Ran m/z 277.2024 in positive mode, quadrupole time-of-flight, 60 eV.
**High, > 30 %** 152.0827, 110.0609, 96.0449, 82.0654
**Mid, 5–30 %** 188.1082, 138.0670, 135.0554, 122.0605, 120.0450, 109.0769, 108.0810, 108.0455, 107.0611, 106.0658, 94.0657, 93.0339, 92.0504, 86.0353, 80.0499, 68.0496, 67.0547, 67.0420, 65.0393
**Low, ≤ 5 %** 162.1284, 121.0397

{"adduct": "[M+H]+", "formula": "C15H24N4O", "rdbe": "6", "groups": "phenol, tertiary amine, aniline nitrogen, pyrrolidine, pyrimidine", "smiles": "Nc1nc(O)cc(C2CCN(CCCC3CCC3)C2)n1"}
